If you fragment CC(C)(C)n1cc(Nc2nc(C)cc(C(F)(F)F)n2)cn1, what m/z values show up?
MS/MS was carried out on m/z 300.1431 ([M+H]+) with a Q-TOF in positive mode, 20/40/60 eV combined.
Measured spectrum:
strong (>30%): 190.060 244.081
medium (5-30%): 143.042 170.053 217.070
weak (<5%): 116.031 161.033 197.064 227.055 300.144
CCS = 168.9
